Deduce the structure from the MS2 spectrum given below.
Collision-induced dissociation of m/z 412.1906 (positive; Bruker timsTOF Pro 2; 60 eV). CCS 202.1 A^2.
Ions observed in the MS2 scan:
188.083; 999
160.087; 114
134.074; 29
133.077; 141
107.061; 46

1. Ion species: [M+H]+
2. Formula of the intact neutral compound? C22H26ClN5O
3. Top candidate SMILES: Cc1cc(C)n2nc(C)c(C(=O)NCC3CCN(c4cc(Cl)ccc4C)C3)c2n1
